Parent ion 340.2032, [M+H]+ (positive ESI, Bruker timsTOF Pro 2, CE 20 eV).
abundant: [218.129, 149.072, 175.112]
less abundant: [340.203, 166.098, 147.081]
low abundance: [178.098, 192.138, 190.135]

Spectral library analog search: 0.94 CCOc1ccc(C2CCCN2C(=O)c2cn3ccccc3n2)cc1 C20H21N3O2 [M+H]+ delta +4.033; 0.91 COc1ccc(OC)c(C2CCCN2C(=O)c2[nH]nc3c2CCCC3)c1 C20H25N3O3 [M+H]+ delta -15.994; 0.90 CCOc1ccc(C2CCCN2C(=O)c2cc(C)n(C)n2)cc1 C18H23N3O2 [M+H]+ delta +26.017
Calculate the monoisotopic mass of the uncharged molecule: 339.1947
Formula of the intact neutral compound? C20H25N3O2
Which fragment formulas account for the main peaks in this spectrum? 218.129 C12H16N3O+; 178.098 C9H12N3O+; 175.112 C12H15O+; 166.098 C8H12N3O+; 149.072 C8H9N2O+; 147.081 C10H11O+
What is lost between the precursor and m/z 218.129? C8H10O
Identify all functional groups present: amide; benzene ring; pyrrolidine; pyrazole
Predicted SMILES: c1(C2CCCN2C(=O)c2[nH]nc3c2CCCC3)ccc(OCC)cc1
